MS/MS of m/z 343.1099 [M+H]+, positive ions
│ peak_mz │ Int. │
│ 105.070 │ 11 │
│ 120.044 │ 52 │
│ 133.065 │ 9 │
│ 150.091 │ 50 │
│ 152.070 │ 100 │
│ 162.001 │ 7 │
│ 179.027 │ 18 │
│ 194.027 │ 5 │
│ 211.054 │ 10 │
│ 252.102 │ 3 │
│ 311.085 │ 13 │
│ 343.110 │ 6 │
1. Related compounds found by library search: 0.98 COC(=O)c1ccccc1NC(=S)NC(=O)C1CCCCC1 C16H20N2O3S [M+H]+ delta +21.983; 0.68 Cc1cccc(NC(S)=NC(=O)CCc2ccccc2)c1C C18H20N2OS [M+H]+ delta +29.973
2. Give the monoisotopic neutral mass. 342.1038
3. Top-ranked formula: C18H18N2O3S
4. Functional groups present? ester, amide, methoxy, aniline nitrogen, benzene ring
5. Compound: methyl 2-({[(3-phenylpropanoyl)amino]carbothioyl}amino)benzoate
6. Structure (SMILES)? COC(=O)c1ccccc1NC(=S)NC(=O)CCc1ccccc1
7. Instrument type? Orbitrap ID-X
8. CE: 15% (normalized)
